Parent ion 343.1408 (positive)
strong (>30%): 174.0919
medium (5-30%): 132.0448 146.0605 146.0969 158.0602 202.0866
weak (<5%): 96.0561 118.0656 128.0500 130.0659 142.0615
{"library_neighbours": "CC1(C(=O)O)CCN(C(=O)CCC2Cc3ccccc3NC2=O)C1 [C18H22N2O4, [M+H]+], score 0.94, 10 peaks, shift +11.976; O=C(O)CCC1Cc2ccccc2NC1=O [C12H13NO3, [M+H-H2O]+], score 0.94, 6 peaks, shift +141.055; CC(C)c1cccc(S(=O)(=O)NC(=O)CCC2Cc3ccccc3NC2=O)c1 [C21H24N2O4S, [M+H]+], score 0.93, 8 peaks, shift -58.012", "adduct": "[M+H]+", "candidate_formulas": "C14H19FN4O5 (-1.2 ppm), C17H18N4O4 (+2.1 ppm), C13H23FO9 (+2.7 ppm), C12H16F2N8O2 (-8.5 ppm), C11H23ClN4O6 (+8.5 ppm); 66 CHNOPSFCl formulas within 10 ppm", "formula": "C17H18N4O4", "fragments": "202.0866 C12H12NO2+; 174.0919 C11H12NO+; 158.0602 C10H8NO+; 146.0605 C9H8NO+; 132.0448 C8H6NO+", "groups": "carboxylic acid; amide; lactam; benzene ring; pyrazole", "smiles": "O=C(O)Cn1ccc(NC(=O)CCC2Cc3ccccc3NC2=O)n1", "instrument": "Bruker timsTOF Pro 2", "collision_energy": "40 eV", "ccs": "183.7"}
